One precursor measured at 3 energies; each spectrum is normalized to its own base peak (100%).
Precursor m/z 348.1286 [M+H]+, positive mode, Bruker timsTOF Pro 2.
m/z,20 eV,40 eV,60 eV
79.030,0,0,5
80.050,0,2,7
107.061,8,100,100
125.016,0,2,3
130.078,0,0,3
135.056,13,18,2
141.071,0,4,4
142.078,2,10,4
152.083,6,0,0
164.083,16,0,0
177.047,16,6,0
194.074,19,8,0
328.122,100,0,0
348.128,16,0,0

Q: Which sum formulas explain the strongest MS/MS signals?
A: 328.122 C18H19ClN3O+, 164.083 C8H10N3O+, 135.056 C7H7N2O+
Q: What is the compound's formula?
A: C18H19ClFN3O
Q: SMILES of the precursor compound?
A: C(C)(C(=O)N1CCC(F)(c2ccccc2Cl)CC1)c1ncccn1
